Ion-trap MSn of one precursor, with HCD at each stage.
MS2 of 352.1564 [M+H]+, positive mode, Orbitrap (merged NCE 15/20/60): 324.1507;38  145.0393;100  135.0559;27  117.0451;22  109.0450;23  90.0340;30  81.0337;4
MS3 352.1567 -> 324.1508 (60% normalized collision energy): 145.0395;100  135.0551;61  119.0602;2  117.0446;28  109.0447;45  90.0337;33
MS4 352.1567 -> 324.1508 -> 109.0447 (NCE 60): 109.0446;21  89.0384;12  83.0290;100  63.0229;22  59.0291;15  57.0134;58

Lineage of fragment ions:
C19H19FN5O+ -(N2)-> C19H19FN3O+ -(C12H13N3O)-> C7H6F+
formula	C19H18FN5O
smiles	c1cc(C(=O)N2CCCC2Cc2ccc(F)cc2)cc(-n2cnnn2)c1
